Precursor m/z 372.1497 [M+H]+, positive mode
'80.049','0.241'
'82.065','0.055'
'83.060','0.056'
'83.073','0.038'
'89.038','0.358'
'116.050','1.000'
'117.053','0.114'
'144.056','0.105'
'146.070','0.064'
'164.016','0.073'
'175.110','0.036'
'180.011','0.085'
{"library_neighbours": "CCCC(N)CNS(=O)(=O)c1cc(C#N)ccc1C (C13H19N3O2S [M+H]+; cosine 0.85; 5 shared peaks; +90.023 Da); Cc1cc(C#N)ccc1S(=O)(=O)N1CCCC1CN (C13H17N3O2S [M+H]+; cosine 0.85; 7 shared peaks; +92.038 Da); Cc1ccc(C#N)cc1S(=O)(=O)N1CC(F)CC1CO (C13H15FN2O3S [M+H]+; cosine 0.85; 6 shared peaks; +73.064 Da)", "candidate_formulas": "C18H21N5O2S (+2.2 ppm), C10H22F5N5O2S (+2.7 ppm), C12H26ClN5O4S (+8.1 ppm), C14H23F2NO8 (+8.8 ppm); 83 CHNOPSFCl formulas within 10 ppm", "formula": "C18H21N5O2S", "fragments": "180.011 C8H6NO2S+, 144.056 C8H6N3+, 116.050 C8H6N+, 89.038 C7H5+, 80.049 C5H6N+", "groups": "secondary amine; nitrile; sulfonamide; benzene ring; piperidine; pyrazole", "smiles": "Cc1cccc(S(=O)(=O)N2CCC(n3ncc4c3CNC4)CC2)c1C#N", "name": "2-methyl-6-[(4-{1H,4H,5H,6H-pyrrolo[3,4-c]pyrazol-1-yl}piperidin-1-yl)sulfonyl]benzonitrile", "instrument": "Bruker timsTOF Pro 2", "collision_energy": "60 eV", "ccs": "180.9"}
